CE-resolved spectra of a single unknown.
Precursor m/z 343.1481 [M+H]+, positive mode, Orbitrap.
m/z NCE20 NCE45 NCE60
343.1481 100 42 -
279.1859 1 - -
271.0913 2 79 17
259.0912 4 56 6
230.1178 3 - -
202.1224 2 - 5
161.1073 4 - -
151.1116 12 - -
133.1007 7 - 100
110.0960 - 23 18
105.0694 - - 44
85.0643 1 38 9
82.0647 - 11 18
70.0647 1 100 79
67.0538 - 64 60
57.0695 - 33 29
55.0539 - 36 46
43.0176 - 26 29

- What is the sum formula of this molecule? C16H23FN2O3S
- Connectivity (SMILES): Cc1cc(F)ccc1S(=O)(=O)NC1CCN(C2CCOCC2)C1
